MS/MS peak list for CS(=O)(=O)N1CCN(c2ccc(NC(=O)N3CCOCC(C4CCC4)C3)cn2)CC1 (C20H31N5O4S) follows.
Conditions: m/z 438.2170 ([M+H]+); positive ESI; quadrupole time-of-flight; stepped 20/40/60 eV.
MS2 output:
0-5%: 189.077 [C9H9N4O+]	160.051 [C8H6N3O+]	161.058	174.067 [C9H8N3O+]	121.040 [C6H5N2O+]	74.061 [C3H8NO+]
5-30%: 156.139 [C9H18NO+]	135.043 [C8H7O2+]	162.067 [C8H8N3O+]	148.051 [C7H6N3O+]	204.101
30-100%: 438.218 [C20H32N5O4S+]	283.087	136.051 [C6H6N3O+]
